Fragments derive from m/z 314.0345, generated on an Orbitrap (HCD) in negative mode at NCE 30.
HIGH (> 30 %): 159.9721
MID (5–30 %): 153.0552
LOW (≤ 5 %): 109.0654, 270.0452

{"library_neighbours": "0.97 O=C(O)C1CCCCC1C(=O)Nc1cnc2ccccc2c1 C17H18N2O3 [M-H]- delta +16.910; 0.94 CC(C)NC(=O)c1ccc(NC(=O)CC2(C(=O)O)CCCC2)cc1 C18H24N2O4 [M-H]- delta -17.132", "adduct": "[M-H]-", "formula": "C14H15Cl2NO3", "fragments": "159.9721 C6H4Cl2N-, 153.0552 C8H9O3-", "smiles": "O=C(O)C1CCCCC1C(=O)Nc1cc(Cl)cc(Cl)c1", "name": "(1R,2S)-VU0155041"}
